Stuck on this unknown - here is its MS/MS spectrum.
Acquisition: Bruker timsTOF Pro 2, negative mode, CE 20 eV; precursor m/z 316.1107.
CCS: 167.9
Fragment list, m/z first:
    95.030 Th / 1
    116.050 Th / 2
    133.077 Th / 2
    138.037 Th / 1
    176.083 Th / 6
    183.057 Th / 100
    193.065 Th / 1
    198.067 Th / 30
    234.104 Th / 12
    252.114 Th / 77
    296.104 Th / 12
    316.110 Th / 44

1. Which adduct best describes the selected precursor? [M-H]-
2. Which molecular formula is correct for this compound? C16H16FN3O3
3. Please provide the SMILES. O=C(O)c1cn[nH]c1C1CCCCN1C(=O)c1ccccc1F
